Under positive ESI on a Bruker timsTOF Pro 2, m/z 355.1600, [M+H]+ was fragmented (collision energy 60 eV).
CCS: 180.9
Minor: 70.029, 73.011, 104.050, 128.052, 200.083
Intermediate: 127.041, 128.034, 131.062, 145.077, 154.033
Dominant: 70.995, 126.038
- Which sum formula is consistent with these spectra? C19H22N4OS
- What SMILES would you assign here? CCc1nc(C)c(C(=O)N2CCCN(c3ccccc3C#N)CC2)s1
